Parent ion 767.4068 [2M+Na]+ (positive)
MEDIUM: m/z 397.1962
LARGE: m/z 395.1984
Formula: C18H32N2O4S
Precursor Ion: C36H64N4NaO8S2+
Rdbe: 4
Instrument: Bruker timsTOF Pro 2
Collision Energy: 60 eV
Ccs: 267.4
